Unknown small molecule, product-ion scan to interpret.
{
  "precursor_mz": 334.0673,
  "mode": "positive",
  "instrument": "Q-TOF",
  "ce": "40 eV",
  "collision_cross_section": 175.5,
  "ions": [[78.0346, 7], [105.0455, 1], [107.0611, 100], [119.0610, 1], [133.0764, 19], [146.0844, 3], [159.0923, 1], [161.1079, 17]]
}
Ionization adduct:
[M+H]+
What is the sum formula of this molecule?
C14H16BrN5
Anyone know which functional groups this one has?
aniline nitrogen, pyridine, piperidine, pyrimidine, aryl bromide
Best-matching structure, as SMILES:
Brc1cnc(NC2CCN(c3ccccn3)CC2)nc1
